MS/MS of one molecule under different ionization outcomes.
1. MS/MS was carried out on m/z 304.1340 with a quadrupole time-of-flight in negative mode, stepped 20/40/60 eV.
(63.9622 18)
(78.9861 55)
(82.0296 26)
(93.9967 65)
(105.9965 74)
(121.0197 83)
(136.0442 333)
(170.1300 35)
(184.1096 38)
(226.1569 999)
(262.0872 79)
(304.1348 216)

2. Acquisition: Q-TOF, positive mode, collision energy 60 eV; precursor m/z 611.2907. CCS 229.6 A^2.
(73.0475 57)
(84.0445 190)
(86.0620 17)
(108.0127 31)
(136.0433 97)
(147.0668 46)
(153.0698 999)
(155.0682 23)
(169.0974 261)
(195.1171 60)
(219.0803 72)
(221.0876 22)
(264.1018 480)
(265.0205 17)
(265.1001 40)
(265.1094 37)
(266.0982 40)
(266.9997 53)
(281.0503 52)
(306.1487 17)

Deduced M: 305.1413 from 304.1340 as [M-H]-, 305.1417 from 611.2907 as [2M+H]+.
Formula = C12H23N3O4S
Fragments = from the [M-H]- precursor, 262.0872 C9H16N3O4S-, 226.1569 C11H20N3O2-, 136.0442 C4H10NO2S-, 121.0197 C3H7NO2S-, 105.9965 C2H4NO2S-
Smiles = O=S(C)(=O)N(CCCNC(=O)C1CCC(=O)N1)C(C)C
